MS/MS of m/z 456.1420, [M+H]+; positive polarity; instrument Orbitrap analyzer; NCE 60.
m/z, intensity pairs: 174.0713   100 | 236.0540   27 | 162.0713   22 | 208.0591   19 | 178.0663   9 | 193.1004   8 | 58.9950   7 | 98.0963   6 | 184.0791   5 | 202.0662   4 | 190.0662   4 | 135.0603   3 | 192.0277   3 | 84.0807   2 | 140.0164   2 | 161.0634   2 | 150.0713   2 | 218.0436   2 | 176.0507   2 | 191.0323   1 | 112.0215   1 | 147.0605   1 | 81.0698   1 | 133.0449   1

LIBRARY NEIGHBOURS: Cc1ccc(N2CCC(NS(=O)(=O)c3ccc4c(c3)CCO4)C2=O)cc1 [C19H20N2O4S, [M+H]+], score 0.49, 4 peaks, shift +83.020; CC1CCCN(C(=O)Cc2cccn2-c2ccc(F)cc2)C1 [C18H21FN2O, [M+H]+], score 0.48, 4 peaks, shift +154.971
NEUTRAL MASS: 455.1349
FORMULA: C20H26FN3O4S2
FRAGMENTS: 236.0540 C12H11FNOS+, 174.0713 C11H9FN+, 162.0713 C10H9FN+
SMILES: CS(=O)(=O)NCC1CCCCN1C(=O)C1CSC2(c3ccc(F)cc3)CCC(=O)N12
